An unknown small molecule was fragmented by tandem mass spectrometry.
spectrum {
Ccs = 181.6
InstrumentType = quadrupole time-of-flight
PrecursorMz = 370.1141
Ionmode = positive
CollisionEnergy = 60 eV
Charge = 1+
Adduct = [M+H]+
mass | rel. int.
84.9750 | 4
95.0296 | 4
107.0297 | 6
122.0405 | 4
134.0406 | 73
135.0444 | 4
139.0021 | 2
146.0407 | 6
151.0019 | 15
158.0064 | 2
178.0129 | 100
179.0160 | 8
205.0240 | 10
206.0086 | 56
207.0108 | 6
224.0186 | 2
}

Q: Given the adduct [M+H]+, what is the neutral mass? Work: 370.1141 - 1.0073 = 369.1068 Da.
109 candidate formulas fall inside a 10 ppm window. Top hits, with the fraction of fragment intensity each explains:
C15H17F2N5O2S -0.8 ppm, 100%
C16H21FN3O2PS -2.1 ppm, 98%
C18H16FN5OS +2.3 ppm, 100%
C12H18F3N5O3S -3.9 ppm, 98%
Fragment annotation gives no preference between C18H16FN5OS and C15H17F2N5O2S; C18H16FN5OS is the formula (+2.3 ppm, RDBE 13).
How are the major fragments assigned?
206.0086 C10H5FNOS+, loss of C8H12N4
205.0240 C10H6FN2S+, loss of C8H11N3O
178.0129 C9H5FNS+, loss of C9H12N4O
95.0296 C6H4F+, loss of C12H13N5OS
We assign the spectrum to 2-{4-[2-(4-fluorophenyl)-1,3-thiazole-4-carbonyl]piperazin-1-yl}pyrazine, formula C18H16FN5OS, SMILES O=C(c1csc(-c2ccc(F)cc2)n1)N1CCN(c2cnccn2)CC1.
